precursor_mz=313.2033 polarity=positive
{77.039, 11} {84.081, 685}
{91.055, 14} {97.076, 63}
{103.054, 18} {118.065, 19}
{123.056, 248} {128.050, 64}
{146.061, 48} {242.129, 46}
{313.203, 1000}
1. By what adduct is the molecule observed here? [M+H]+
2. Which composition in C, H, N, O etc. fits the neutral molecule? C18H24N4O
3. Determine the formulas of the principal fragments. 146.061 C9H8NO+, 128.050 C9H6N+, 123.056 C6H7N2O+, 97.076 C5H9N2+, 84.081 C5H10N+
4. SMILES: Cc1cc(C(=O)Nc2cccc(CCN3CCCC3)c2)n(C)n1
5. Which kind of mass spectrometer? Bruker timsTOF Pro 2
6. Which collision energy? stepped 20/40/60 eV
7. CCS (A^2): 177.5
